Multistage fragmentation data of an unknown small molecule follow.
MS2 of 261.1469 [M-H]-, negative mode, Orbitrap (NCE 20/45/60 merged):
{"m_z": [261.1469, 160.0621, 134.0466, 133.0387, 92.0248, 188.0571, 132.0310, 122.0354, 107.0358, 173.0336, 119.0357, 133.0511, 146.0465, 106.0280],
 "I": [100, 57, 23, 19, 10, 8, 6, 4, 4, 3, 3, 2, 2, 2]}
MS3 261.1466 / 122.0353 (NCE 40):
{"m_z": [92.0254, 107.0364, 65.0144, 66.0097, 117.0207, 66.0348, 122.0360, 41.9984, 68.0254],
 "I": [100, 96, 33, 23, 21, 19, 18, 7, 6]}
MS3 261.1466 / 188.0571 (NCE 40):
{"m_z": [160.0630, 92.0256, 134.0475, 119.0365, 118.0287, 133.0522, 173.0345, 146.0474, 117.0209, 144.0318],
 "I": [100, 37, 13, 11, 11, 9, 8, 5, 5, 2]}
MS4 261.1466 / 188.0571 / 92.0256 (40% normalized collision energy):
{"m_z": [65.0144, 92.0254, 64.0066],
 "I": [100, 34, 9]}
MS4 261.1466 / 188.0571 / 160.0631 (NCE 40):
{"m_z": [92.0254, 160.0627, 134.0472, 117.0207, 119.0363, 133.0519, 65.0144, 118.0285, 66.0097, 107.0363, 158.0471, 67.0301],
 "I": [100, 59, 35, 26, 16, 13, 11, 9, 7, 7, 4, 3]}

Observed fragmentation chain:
C12H17N6O-, minus C4H11N gives C8H6N5O-, minus CO gives C7H6N5-
Formula	C12H18N6O
Smiles	CC(Nc1ncnc2nc[nH]c12)C(=O)NC(C)(C)C
Name	N-tert-butyl-2-[(7H-purin-6-yl)amino]propanamide
